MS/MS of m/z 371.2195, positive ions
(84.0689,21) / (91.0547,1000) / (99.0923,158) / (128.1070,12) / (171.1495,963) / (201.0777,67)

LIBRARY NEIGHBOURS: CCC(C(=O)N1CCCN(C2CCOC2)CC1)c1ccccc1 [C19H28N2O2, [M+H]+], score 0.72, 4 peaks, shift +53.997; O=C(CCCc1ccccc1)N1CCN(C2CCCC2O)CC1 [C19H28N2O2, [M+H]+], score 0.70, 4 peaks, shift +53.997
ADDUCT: [M+H]+
FORMULA: C19H26N6O2
DIAGNOSTIC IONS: 91.0547 = benzyl/tropylium
SMILES: C1(CN2CCN(C(=O)Nc3cn(Cc4ccccc4)nn3)CC2)CCOC1
NAME: N-(1-benzyl-1H-1,2,3-triazol-4-yl)-4-[(oxolan-3-yl)methyl]piperazine-1-carboxamide
INSTRUMENT: Bruker timsTOF Pro 2
COLLISION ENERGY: 40 eV
CCS: 191.3
